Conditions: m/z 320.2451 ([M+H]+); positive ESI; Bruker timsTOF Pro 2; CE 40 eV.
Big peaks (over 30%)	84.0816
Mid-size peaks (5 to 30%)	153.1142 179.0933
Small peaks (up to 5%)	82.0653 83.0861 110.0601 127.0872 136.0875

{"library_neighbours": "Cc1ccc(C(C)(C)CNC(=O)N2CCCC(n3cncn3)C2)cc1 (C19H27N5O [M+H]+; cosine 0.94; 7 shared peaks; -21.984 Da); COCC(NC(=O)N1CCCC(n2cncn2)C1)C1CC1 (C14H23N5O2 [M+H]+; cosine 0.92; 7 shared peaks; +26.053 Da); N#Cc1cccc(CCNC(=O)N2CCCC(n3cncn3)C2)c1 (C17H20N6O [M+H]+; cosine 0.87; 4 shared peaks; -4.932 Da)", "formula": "C17H29N5O", "fragments": "179.0933 C8H11N4O+; 153.1142 C7H13N4+; 84.0816 C5H10N+", "smiles": "CC(C)C1CCC(NC(=O)N2CCCC(n3cncn3)C2)CC1"}
